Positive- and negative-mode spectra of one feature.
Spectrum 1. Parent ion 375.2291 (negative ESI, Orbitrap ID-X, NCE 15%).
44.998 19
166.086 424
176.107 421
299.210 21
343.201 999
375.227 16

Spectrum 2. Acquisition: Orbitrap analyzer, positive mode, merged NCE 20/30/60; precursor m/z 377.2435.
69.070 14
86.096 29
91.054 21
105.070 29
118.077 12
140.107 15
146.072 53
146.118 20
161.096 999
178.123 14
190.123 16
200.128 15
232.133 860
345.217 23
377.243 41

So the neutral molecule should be 376.2364 from 375.2291 as [M-H]-; 376.2362 from 377.2435 as [M+H]+.
1. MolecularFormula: C21H32N2O4
2. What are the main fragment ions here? from the [M+H]+ precursor, 232.133 C14H18NO2+, 161.096 C11H13O+, 146.072 C10H10O+
3. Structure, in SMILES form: N(CCC(=O)NC(CC(C)C)C(=O)OC)C(=O)c1ccc(C(C)(C)C)cc1
